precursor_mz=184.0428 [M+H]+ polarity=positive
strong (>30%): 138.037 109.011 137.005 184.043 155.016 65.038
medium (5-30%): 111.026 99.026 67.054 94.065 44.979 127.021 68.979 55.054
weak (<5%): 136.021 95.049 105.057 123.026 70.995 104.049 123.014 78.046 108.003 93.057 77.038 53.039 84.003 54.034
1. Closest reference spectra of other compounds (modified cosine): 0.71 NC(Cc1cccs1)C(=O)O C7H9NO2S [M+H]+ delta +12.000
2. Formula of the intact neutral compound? C8H9NO2S
3. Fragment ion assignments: 155.016 C7H7O2S+; 138.037 C7H8NS+; 137.005 C7H5OS+; 111.026 C6H7S+; 109.011 C6H5S+
4. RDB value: 5
5. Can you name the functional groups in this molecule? carboxylic acid; secondary amine; thiophene
6. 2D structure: O=C(O)C1NCCc2sccc21
7. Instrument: Orbitrap ID-X, MSn scans merged into one pseudo-MS2
8. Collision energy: stepped or merged NCE 20/30/40/60
